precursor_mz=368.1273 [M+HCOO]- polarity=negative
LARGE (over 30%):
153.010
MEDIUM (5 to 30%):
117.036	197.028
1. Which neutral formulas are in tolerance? C17H22ClNO3 (+0.9 ppm), C18H17N3O3 (+6.5 ppm), C12H19F6NO2 (-9.0 ppm); 43 CHNOPSFCl formulas within 10 ppm
2. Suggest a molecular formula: C17H22ClNO3
3. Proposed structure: CC1CC(CCNC(=O)C2COc3ccc(Cl)cc32)CCO1
4. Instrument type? Bruker timsTOF Pro 2
5. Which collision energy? 60 eV
6. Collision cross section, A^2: 186.1
